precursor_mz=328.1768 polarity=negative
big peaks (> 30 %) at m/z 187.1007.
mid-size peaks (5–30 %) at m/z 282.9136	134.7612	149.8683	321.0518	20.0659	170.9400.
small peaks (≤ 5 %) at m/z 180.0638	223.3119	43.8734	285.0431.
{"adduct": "[M-H]-", "formula": "C17H23N5O2", "name": "N-[6-(3,5-dimethyl-1H-pyrazol-1-yl)pyridin-3-yl]-3-hydroxy-2-methylpiperidine-1-carboxamide", "smiles": "Cc1cc(C)n(-c2ccc(NC(=O)N3CCCC(O)C3C)cn2)n1", "instrument": "Bruker timsTOF Pro 2", "collision_energy": "40 eV", "ccs": "198.9"}
